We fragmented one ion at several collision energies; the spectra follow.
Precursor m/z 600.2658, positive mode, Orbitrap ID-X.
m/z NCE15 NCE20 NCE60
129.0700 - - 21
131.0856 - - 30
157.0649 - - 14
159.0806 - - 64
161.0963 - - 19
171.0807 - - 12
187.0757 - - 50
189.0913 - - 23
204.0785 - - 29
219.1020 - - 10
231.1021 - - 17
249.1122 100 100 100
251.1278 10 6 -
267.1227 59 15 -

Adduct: [M+NH4]+
Fragments: 267.1227 C14H19O5+, 249.1122 C14H17O4+, 231.1021 C14H15O3+, 204.0785 C12H12O3+, 189.0913 C12H13O2+, 187.0757 C12H11O2+, 159.0806 C11H11O+, 157.0649 C11H9O+
Formula: C28H38O13
Smiles: COc1cc(C2c3c(cc(OC)c(O)c3OC)CC(COC3OC(CO)C(O)C(O)C3O)C2CO)cc(OC)c1O
